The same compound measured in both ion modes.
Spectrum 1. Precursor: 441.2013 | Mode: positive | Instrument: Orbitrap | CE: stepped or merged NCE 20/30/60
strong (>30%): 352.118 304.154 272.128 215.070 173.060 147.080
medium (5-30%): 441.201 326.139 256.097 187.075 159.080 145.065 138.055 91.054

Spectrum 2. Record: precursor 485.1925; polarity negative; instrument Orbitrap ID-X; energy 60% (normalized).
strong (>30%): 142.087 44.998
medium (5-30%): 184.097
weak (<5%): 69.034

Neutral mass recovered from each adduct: 440.1940 from 441.2013 as [M+H]+, 440.1943 from 485.1925 as [M+HCOO]-.
formula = C24H28N2O6
fragments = from the [M+HCOO]- precursor, 44.998 CHO2-
smiles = COCCCNC(=O)C1CCC(=O)N(c2ccc3c(c2)OCO3)C1c1ccc(OC)cc1
name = 1-(2H-1,3-BENZODIOXOL-5-YL)-2-(4-METHOXYPHENYL)-N-(3-METHOXYPROPYL)-6-OXOPIPERIDINE-3-CARBOXAMIDE
